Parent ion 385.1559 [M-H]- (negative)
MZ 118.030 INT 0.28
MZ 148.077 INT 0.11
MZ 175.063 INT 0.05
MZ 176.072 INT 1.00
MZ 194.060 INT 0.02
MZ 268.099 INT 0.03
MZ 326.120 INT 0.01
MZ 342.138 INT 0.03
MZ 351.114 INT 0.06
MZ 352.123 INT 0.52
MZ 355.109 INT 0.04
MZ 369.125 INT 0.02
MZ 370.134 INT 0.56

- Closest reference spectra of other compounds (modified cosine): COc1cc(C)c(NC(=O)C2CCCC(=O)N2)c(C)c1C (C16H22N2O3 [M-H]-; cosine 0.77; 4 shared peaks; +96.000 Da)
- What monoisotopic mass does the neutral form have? 386.1630
- Formula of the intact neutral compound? C24H22N2O3
- Ion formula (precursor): C24H21N2O3-
- Note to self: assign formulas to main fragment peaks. 370.134 C23H18N2O3-; 355.109 C22H15N2O3-; 352.123 C23H16N2O2-; 351.114 C23H15N2O2-; 176.072 C10H10NO2-; 175.063 C10H9NO2-; 148.077 C9H10NO-; 118.030 C7H4NO-
- SMILES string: c1c(Oc2ccc(C#N)cc2)cccc1C(=O)Nc1c(C)cc(OC)c(C)c1C
- Instrument: Bruker timsTOF Pro 2
- Which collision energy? 40 eV
- CCS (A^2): 208.0
